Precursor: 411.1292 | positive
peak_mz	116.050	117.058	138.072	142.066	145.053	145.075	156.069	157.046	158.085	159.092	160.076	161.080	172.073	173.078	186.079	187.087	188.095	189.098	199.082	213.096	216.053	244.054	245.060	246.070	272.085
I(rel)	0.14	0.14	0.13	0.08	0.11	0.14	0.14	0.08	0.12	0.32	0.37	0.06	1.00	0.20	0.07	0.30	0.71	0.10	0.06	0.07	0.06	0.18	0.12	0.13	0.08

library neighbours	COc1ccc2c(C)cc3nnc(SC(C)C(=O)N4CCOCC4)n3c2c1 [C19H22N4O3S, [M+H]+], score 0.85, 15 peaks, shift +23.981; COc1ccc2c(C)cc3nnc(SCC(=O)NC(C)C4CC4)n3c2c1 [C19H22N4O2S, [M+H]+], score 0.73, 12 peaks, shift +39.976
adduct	[M+H]+
neutral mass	410.1213
formula	C21H19FN4O2S
fragments	272.085 C14H14N3OS+; 246.070 C12H12N3OS+; 244.054 C12H10N3OS+; 138.072 C8H9FN+
smiles	COc1ccc2c(C)cc3nnc(SC(C)C(=O)Nc4ccccc4F)n3c2c1
instrument	Bruker timsTOF Pro 2
collision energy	60 eV
ccs	185.7
